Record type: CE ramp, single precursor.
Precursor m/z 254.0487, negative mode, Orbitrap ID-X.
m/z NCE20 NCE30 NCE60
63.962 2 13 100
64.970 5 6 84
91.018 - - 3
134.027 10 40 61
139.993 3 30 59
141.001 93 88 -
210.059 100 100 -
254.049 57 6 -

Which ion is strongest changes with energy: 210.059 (C10H12NO2S-) at the low end, 63.962 (O2S-) at the high end.
{"adduct": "[M-H]-", "fragments": "210.059 C10H12NO2S-; 141.001 C6H5O2S-; 64.970 HO2S-; 63.962 O2S-", "formula": "C11H13NO4S", "smiles": "O=C(O)c1ccc(S(=O)(=O)N2CCCC2)cc1"}
